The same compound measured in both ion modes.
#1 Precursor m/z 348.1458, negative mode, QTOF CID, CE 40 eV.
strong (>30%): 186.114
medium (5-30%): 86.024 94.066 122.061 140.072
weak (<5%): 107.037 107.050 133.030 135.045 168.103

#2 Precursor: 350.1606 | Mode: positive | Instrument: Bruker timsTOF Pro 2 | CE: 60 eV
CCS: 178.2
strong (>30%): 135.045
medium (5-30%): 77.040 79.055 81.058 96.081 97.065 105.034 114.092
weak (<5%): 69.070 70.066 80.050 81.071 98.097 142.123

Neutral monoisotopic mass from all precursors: 349.1531 from 348.1458 as [M-H]-, 349.1533 from 350.1606 as [M+H]+.
Molecular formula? C18H23NO6
Identify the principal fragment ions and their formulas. from the [M-H]- precursor, 186.114 C9H16NO3-, 140.072 C7H10NO2-, 122.061 C7H8NO-, 94.066 C6H8N-, 86.024 C3H4NO2-
Connectivity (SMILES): CCOC1CC(NC(=O)Cc2ccc3c(c2)OCO3)(C(=O)O)C1(C)C
